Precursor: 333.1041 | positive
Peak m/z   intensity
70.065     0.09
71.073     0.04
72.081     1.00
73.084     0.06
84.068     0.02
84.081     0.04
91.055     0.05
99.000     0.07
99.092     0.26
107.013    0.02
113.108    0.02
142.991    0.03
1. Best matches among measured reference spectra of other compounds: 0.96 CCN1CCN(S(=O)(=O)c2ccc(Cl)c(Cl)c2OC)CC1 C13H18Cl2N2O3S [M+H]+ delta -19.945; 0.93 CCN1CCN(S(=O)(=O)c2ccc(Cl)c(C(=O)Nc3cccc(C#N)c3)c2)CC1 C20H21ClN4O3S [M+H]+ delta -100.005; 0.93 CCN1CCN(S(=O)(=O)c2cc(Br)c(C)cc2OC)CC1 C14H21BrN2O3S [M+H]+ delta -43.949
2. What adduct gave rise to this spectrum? [M+H]+
3. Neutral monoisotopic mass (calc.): 332.0961
4. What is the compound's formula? C14H21ClN2O3S
5. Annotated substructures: tertiary amine; sulfonamide; benzene ring; piperazine; aryl chloride
6. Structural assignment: O=S(=O)(c1ccc(Cl)c(OCC)c1)N1CCN(CC)CC1
7. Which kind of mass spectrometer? Bruker timsTOF Pro 2
8. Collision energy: 60 eV
9. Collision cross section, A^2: 177.9
